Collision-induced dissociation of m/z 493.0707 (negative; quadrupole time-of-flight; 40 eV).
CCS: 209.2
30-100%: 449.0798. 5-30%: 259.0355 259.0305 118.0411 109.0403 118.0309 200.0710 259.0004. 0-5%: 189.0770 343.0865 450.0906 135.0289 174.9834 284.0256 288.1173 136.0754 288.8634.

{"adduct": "[M+HCOO]-", "formula": "C18H17ClN6O4S", "name": "7-[4-(2-chlorobenzenesulfonyl)piperazine-1-carbonyl]pyrazolo[1,5-a]pyrimidine-3-carboxamide", "smiles": "NC(=O)c1cnn2c(C(=O)N3CCN(S(=O)(=O)c4ccccc4Cl)CC3)ccnc12"}
